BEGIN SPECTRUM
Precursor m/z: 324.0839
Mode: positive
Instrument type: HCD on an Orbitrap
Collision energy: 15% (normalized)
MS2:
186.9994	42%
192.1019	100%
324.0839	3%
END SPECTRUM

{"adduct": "[M+H]+", "candidate_formulas": "C14H17N3O2S2 (+1.3 ppm), C12H18ClNO7 (-1.7 ppm), C13H19ClFNO3S (+2.5 ppm), C8H15Cl2N9O (-3.2 ppm); 38 CHNOPSFCl formulas within 5 ppm", "formula": "C14H17N3O2S2", "fragments": "192.1019 C11H14NO2+, 186.9994 C6H7N2OS2+", "groups": "amide, thioether, benzene ring", "smiles": "CCOc1ccc(NC(=O)CCSc2nnc(C)s2)cc1"}
